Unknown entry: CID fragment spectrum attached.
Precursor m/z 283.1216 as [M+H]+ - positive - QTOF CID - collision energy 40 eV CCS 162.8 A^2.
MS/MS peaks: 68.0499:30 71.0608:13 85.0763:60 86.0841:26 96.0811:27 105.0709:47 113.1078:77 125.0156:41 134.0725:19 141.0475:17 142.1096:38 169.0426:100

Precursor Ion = C14H20ClN2O2+
Diagnostic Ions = 125.0156 = chlorobenzyl
Formula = C14H19ClN2O2
Rdbe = 6
Smiles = CC(Oc1cc(C)ccc1Cl)C(=O)N1CCC(N)C1
